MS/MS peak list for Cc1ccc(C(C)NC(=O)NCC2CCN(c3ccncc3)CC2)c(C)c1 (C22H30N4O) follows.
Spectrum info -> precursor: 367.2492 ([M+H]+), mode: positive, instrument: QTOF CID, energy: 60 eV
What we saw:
91.055 ... 7 C7H7+, 105.070 ... 15 C8H9+, 107.061 ... 16 C6H7N2+, 108.069 ... 15 C6H8N2+, 120.069 ... 12 C7H8N2+, 131.086 ... 9 C10H11+, 133.077 ... 10 C8H9N2+, 133.102 ... 30 C10H13+, 161.108 ... 15 C10H13N2+, 175.124 ... 10 C11H15N2+, 192.151 ... 10 C11H18N3+, 218.130 ... 100 C12H16N3O+
CCS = 191.1
